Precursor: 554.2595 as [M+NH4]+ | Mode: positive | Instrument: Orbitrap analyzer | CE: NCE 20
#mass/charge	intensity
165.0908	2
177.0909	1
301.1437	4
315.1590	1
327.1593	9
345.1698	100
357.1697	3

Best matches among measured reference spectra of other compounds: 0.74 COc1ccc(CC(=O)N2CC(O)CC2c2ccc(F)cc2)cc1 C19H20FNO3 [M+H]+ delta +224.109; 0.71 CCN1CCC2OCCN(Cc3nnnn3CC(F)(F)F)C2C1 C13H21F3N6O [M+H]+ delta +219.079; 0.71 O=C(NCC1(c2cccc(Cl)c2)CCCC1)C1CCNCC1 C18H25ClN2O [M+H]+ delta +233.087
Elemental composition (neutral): C27H36O11
Compound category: Phenylpropanoids and polyketides / 2-arylbenzofuran flavonoids
Which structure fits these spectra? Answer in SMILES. COc1ccc(C2Oc3c(OC)cc(CCCO)cc3C2COC2OC(CO)C(O)C(O)C2O)cc1OC
